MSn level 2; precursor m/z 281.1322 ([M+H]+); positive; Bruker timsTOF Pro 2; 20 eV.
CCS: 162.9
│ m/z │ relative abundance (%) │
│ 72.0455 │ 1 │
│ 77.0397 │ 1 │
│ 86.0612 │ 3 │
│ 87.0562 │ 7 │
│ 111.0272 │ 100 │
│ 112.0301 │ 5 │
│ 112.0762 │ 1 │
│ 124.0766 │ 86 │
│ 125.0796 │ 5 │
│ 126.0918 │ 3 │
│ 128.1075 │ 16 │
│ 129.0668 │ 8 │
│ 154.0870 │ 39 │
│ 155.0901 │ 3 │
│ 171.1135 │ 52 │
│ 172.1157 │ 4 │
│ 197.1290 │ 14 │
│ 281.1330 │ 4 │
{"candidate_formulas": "C12H14F2N6 (+0.4 ppm), C14H20N2O2S (+1.3 ppm), C11H21FN2O3S (-2.7 ppm), C6H16F4N6O2 (-7.7 ppm), C14H17FN2O3 (+9.3 ppm); 24 CHNOPSFCl formulas within 10 ppm", "formula": "C14H20N2O2S", "fragments": "171.1135 C8H15N2O2+, 154.0870 C8H12NO2+, 128.1075 C7H14NO+, 124.0766 C7H10NO+, 111.0272 C6H7S+", "rdbe": "6", "smiles": "C1(C2COCCN2C(=O)NC(C)c2cccs2)CC1"}
